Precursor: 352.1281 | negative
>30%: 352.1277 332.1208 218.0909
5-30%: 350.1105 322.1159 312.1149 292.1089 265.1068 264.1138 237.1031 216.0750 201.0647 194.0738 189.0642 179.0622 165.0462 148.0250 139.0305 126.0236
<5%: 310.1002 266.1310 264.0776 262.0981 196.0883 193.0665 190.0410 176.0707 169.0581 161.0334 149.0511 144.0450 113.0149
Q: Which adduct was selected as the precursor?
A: [M-H]-
Q: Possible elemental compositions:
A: C17H18F3N3O2 (+0.8 ppm), C14H22ClF6N (+2.5 ppm), C9H23ClF3N7S (-6.4 ppm), C14H27NO5S2 (+6.5 ppm), C10H23F3N3O5P (+7.5 ppm); 66 CHNOPSFCl formulas within 10 ppm
Q: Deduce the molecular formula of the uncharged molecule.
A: C17H18F3N3O2
Q: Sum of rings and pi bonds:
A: 9
Q: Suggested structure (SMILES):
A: O=C(c1cccc(CO)c1)N1CCCC(c2ncc(C(F)(F)F)[nH]2)C1
Q: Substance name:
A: (3-{3-[5-(trifluoromethyl)-1H-imidazol-2-yl]piperidine-1-carbonyl}phenyl)methanol
Q: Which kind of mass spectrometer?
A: Bruker timsTOF Pro 2
Q: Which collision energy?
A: 40 eV
Q: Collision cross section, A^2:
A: 187.7
